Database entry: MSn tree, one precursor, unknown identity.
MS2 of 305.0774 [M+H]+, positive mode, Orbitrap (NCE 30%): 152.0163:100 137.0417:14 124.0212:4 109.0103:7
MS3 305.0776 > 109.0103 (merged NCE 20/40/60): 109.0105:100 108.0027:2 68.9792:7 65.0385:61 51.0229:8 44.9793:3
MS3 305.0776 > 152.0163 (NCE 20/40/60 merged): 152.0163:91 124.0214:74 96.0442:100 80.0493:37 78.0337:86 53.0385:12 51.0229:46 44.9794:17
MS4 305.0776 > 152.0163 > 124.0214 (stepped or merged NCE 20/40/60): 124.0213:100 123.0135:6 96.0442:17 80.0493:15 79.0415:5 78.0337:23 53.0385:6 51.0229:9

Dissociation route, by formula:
C15H17N2OS2+ -(C9H12N2OS)-> C6H5S+
C15H17N2OS2+ -(C8H11NS)-> C7H6NOS+ -(CO)-> C6H6NS+
- Molecular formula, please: C15H16N2OS2
- Resolved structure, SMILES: CSc1ncccc1C(=O)NCC1(c2ccsc2)CC1
